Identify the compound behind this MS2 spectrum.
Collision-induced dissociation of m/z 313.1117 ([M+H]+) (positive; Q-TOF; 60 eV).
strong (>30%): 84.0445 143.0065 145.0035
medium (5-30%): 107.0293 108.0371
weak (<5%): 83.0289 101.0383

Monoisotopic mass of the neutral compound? 312.1041. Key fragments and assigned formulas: 84.0445 C4H6NO+. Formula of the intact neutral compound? C15H18ClFN2O2. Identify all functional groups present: amide; lactam; benzene ring; aryl fluoride; aryl chloride. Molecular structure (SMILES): CC(C)(CNC(=O)C1CCC(=O)N1)c1c(F)cccc1Cl.
